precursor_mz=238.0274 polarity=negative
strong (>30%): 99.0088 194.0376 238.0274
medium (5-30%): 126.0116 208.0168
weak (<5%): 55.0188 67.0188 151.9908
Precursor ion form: [M-H]-. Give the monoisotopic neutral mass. 239.0349. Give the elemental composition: C11H10ClNO3. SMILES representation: O=C(O)C1CC(=O)N(c2ccc(Cl)cc2)C1. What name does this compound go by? 1-(4-chlorophenyl)-5-oxopyrrolidine-3-carboxylic acid. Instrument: Orbitrap ID-X. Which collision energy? NCE 20.
